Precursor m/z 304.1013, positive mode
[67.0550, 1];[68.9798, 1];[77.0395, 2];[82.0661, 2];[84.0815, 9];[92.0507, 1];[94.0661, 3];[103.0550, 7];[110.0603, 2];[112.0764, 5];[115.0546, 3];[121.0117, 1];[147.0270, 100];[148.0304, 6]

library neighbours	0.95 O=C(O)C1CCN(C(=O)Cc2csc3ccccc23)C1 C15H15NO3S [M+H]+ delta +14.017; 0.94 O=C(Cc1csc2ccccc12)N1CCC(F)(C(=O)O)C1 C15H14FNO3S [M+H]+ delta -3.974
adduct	[M+H]+
neutral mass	303.0929
formula	C16H17NO3S
fragments	147.0270 C9H7S+, 112.0764 C6H10NO+, 94.0661 C6H8N+, 84.0815 C5H10N+
smiles	O=C(O)C1CCN(C(=O)Cc2csc3ccccc23)CC1
instrument	Bruker timsTOF Pro 2
collision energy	60 eV
ccs	169.4
